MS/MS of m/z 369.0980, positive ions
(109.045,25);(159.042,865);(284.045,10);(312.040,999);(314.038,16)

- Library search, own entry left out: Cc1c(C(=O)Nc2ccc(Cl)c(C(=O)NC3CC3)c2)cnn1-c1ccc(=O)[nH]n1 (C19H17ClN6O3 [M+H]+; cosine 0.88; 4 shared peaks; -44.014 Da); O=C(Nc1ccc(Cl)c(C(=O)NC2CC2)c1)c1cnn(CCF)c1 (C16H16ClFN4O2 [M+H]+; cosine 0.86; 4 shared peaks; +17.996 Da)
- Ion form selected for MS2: [M+H]+
- Which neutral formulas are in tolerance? C15H19F3O5S (+0.5 ppm), C18H16ClF3N2O (+1.1 ppm), C17H16F3N2O2P (+1.6 ppm), C13H21O10P (+9.5 ppm); 144 CHNOPSFCl formulas within 10 ppm
- Best-fit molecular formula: C18H16ClF3N2O
- Enter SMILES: O=C(NC1CC1)c1ccc(NCc2ccc(C(F)(F)F)cc2)cc1Cl
- MS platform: Bruker timsTOF Pro 2
- Collision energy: 40 eV
- Collision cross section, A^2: 189.1
